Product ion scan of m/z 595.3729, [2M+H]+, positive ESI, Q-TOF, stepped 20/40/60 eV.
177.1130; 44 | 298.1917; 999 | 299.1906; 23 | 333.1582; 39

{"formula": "C18H23N3O", "rdbe": "9"}
